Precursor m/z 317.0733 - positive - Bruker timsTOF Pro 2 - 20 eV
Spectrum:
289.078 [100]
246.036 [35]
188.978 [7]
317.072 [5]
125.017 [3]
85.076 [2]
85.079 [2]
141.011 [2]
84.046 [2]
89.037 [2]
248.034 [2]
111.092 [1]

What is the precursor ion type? [M+H]+. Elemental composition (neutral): C13H17ClN2O3S. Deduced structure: Cc1cccc(Cl)c1S(=O)(=O)N1CCCNC(=O)C1C.
